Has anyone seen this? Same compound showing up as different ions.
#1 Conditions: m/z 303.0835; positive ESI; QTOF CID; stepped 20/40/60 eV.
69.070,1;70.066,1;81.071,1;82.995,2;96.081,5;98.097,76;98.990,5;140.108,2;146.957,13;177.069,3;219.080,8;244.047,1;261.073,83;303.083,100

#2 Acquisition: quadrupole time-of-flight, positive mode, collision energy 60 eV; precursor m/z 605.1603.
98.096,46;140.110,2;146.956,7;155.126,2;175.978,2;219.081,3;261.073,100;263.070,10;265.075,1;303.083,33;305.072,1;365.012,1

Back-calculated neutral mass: 302.0762 from 303.0835 as [M+H]+; 302.0765 from 605.1603 as [2M+H]+.
Question: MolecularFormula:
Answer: C12H18N2O3S2
Question: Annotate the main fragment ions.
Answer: from the [2M+H]+ precursor, 303.083 C12H19N2O3S2+; 261.073 C10H17N2O2S2+; 146.956 C4H3O2S2+; 98.096 C6H12N+
Question: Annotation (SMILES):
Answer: CC(=O)N1CCC(CNS(=O)(=O)c2cccs2)CC1
